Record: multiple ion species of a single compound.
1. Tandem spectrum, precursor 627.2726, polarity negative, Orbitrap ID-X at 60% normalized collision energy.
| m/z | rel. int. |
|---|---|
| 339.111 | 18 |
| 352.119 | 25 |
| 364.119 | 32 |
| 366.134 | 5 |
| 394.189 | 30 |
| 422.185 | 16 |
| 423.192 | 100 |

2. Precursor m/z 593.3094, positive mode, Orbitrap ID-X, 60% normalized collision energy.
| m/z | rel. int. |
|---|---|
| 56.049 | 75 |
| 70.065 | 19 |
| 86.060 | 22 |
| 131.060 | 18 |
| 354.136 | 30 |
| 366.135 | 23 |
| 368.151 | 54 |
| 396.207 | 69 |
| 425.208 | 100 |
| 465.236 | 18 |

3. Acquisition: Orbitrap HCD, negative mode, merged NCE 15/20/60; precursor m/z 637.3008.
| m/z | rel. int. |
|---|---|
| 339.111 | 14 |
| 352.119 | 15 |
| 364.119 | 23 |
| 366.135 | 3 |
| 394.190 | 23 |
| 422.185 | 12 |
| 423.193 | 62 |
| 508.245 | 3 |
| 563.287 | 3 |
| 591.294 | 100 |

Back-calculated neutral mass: 592.3032 from 627.2726 as [M+Cl]-, 592.3021 from 593.3094 as [M+H]+, 592.3026 from 637.3008 as [M+HCOO]-.
Molecular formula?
C32H36N10O2
Can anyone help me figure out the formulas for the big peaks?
from the [M+HCOO]- precursor, 591.294 C32H35N10O2-, 423.193 C25H23N6O-, 364.119 C22H14N5O-, 352.119 C21H14N5O-
Canonical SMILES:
CN1CCN(c2ccc3nc(-c4ccc5nc(-c6cccc(OCCCC(=O)NCCCN=[N+]=[N-])c6)[nH]c5c4)[nH]c3c2)CC1
Name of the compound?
Targapremir-210
